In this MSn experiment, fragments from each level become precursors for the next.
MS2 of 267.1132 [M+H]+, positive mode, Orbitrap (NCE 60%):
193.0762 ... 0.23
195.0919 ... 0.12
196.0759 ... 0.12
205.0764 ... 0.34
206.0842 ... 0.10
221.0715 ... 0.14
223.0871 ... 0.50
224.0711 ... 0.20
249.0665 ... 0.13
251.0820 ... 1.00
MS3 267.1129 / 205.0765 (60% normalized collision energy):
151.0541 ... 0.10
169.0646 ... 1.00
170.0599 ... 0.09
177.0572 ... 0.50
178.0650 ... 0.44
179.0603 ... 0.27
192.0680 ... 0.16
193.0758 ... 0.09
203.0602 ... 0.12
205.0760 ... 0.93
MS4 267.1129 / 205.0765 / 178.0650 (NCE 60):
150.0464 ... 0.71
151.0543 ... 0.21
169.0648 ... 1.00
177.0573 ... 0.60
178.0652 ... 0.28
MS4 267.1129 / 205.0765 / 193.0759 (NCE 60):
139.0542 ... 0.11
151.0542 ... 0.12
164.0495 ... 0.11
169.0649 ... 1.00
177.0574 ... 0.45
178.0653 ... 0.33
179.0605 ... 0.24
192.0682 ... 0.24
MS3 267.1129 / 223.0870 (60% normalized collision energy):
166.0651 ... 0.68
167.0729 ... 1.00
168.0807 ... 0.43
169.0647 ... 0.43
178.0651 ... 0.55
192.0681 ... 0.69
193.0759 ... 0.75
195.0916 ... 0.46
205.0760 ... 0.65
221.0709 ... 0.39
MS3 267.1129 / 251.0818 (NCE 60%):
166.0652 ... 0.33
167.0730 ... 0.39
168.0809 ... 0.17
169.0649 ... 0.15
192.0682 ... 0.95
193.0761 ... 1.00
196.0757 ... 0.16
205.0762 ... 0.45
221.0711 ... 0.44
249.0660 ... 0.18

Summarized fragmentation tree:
C16H15N2O2+, minus C2H6O2 gives C14H9N2+, minus CHN gives C13H8N+
C16H15N2O2+, minus C2H6O2 gives C14H9N2+, minus C gives C13H9N2+
C16H15N2O2+, minus C2H4O gives C14H11N2O+
C16H15N2O2+, minus CH4 gives C15H11N2O2+
- Composition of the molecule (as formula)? C16H14N2O2
- Elucidated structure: COc1ccc(C=C(C#N)c2cccnc2)cc1OC
